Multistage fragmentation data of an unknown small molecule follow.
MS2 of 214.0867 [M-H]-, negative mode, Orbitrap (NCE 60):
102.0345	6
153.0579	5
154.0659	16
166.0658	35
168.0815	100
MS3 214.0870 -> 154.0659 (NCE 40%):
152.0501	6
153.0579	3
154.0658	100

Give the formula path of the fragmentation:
C13H12NO2- -(C2H4O2)-> C11H8N-
Candidate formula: C13H13NO2. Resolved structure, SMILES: CC1(C)CC1(C(=O)O)c1cccc(C#N)c1.
